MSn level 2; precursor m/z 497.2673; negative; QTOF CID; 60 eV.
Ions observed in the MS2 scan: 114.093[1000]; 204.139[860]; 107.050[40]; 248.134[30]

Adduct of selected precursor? [2M-H]-. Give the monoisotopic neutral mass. 249.1365. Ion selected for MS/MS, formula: C28H37N2O6-. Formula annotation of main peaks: 204.139 C13H18NO-, 114.093 C6H12NO-, 107.050 C7H7O-. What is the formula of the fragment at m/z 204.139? C13H18NO-. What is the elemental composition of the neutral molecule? C14H19NO3. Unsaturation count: 6. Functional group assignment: carboxylic acid; amide; benzene ring. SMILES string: CC(C)C(C)C(=O)NCc1cccc(C(=O)O)c1.
